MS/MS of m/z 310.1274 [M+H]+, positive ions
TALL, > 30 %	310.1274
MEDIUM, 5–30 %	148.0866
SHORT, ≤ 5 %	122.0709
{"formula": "C14H14F3N5", "smiles": "FC(F)(F)c1cc(N2CCN(c3ncccn3)CC2)ccn1", "instrument": "Orbitrap ID-X", "collision_energy": "NCE 20"}
